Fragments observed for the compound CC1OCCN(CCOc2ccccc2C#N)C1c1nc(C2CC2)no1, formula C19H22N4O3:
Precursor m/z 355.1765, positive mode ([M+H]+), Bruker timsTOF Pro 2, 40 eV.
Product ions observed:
245.129: 100, 227.118: 7, 217.098: 6, 215.119: 5, 201.104: 7, 189.103: 4, 173.108: 2, 146.061: 6, 126.092: 7, 112.077: 3, 108.082: 2, 99.069: 42, 98.061: 4, 84.045: 4
Ion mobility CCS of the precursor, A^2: 178.8
